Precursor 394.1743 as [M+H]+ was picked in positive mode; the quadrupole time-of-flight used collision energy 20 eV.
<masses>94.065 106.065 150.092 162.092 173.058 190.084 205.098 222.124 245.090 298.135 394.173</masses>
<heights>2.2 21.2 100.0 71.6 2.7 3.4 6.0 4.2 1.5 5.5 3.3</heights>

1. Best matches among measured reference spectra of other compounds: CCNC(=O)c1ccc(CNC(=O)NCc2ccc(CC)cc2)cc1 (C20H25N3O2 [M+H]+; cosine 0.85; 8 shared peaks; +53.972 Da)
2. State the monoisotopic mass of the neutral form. 393.1664
3. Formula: C20H22F3N3O2
4. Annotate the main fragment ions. 162.092 C10H12NO+; 150.092 C9H12NO+; 106.065 C7H8N+
5. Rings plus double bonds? 10
6. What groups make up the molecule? amide, urea, benzene ring, trifluoromethyl
7. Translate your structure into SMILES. CCNC(=O)c1ccc(CNC(=O)NC(C)c2ccc(C(F)(F)F)cc2)cc1
8. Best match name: N-ethyl-4-[({[(1R)-1-[4-(trifluoromethyl)phenyl]ethyl]carbamoyl}amino)methyl]benzamide
